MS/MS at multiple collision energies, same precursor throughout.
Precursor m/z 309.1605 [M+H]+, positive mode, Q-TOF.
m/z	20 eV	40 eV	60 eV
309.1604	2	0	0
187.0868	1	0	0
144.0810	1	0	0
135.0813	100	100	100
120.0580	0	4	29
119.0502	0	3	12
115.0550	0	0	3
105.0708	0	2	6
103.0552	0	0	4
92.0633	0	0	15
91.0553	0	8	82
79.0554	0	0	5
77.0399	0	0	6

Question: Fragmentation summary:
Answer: 135.0813 C9H11O+, 120.0580 C8H8O+, 119.0502 C8H7O+, 92.0633 C7H8+, 91.0553 C7H7+
Question: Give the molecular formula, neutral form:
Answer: C19H20N2O2
Question: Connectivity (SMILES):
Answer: COc1ccc(CNC(=O)NCC#Cc2ccccc2)cc1C
